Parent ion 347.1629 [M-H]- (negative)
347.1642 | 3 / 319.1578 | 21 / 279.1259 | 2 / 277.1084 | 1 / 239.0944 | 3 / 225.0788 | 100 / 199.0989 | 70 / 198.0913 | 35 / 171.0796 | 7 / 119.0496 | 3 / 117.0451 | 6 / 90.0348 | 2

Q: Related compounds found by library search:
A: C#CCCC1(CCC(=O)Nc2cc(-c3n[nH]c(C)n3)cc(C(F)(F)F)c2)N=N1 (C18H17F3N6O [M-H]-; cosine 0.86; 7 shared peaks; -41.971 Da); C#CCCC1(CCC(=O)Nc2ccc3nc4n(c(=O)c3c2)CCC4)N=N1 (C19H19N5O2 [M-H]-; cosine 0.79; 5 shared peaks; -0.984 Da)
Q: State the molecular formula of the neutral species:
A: C19H20N6O
Q: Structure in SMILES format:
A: C(=O)(CCC1(CCC#C)N=N1)Nc1cccc(-c2nc(C3CC3)n[nH]2)c1
Q: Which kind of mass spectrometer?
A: Bruker timsTOF Pro 2
Q: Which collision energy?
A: stepped 20/40/60 eV
Q: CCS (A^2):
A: 187.0
